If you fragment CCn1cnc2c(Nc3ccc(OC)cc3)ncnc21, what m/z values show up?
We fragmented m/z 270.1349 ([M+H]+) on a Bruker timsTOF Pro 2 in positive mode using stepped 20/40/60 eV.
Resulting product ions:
80.050:32 [C5H6N+]
93.033:35 [C6H5O+]
108.045:95 [C6H6NO+]
120.045:102 [C7H6NO+]
148.075:36
198.078:132 [C10H8N5+]
199.085:86
210.078:42 [C11H8N5+]
242.104:194 [C12H12N5O+]
254.104:42 [C13H12N5O+]
255.112:37 [C13H13N5O+]
270.137:999 [C14H16N5O+]
